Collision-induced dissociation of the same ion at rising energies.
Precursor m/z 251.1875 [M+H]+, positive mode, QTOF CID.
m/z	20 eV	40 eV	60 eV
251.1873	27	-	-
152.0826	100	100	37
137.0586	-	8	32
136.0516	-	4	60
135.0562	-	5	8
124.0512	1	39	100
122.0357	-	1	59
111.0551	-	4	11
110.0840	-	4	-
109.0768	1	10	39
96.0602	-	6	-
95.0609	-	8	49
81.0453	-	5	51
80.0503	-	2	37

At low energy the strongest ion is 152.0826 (C7H10N3O+), but at high energy 124.0512 (C5H6N3O+) outgrows it.
What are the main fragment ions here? 152.0826 C7H10N3O+, 137.0586 C6H7N3O+, 136.0516 C6H6N3O+, 124.0512 C5H6N3O+, 122.0357 C5H4N3O+, 111.0551 C5H7N2O+, 109.0768 C6H9N2+, 95.0609 C5H7N2+
Elemental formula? C13H22N4O
Structure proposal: C=CCC(CC)NC(=O)Nc1cn(C)nc1CC
What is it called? 1-(3-ethyl-1-methyl-1H-pyrazol-4-yl)-3-(hex-5-en-3-yl)urea
